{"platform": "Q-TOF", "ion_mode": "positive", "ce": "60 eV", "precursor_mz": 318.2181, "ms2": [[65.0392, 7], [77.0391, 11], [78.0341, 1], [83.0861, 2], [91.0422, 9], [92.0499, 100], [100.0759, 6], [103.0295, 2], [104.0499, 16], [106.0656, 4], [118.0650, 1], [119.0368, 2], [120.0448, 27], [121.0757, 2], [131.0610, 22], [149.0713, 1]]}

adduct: [M+H]+
formula: C18H27N3O2
name: N-(2-cyclopropyl-2-methylpropyl)-5-[(morpholin-4-yl)methyl]pyridine-2-carboxamide
smiles: CC(C)(CNC(=O)c1ccc(CN2CCOCC2)cn1)C1CC1
